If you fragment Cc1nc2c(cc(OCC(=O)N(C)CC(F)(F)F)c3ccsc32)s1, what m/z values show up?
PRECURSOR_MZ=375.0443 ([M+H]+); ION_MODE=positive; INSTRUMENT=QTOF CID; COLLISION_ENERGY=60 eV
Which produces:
Peak m/z	Relative intensity
108.0035	102
151.9758	999
191.9944	171
193.0017	116
205.9737	141
219.9889	187
220.9971	851
